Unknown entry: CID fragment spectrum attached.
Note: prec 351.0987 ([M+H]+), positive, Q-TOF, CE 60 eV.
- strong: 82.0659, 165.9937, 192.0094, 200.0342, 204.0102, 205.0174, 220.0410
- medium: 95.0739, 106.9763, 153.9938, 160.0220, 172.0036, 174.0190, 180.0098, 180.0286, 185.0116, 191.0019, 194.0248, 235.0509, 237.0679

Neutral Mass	350.0912
Precursor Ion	C14H18F3N2O3S+
Fragments	235.0509 C9H10F3N2S+, 95.0739 C6H9N+, 82.0659 C5H8N+
Formula	C14H17F3N2O3S
Rdbe	6
Groups	amide, alcohol, piperidine, thiazole, trifluoromethyl
Smiles	O=C(N1CCC(c2nc(C(F)(F)F)cs2)CC1)C1(O)CCOC1
